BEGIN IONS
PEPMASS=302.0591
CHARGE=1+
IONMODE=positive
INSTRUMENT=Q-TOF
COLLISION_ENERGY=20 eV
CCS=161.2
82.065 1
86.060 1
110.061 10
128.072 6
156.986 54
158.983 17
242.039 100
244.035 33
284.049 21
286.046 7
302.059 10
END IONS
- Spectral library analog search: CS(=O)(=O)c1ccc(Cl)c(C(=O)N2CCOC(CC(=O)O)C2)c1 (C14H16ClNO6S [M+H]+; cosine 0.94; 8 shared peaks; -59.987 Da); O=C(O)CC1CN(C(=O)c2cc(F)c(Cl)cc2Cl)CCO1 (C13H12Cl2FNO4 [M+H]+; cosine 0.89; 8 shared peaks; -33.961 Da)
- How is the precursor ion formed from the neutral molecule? [M+H]+
- What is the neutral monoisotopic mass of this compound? 301.0517
- Which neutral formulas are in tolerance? C13H13ClFNO4 (+0.4 ppm), C11H9F2N3O5 (+2.6 ppm), C9H11F4N3O2S (+3.4 ppm), C7H13F5NO4P (+5.3 ppm), C11H10ClF2N5O (-7.9 ppm); 53 CHNOPSFCl formulas within 10 ppm
- What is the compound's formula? C13H13ClFNO4
- Assign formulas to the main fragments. 284.049 C13H12ClFNO3+, 242.039 C11H10ClFNO2+, 156.986 C7H3ClFO+, 128.072 C6H10NO2+
- Name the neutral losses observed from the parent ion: H2O (water) to 284.049; C2H4O2 (acetic acid) to 242.039
- Can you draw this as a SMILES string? O=C(O)CC1CN(C(=O)c2cc(Cl)ccc2F)CCO1
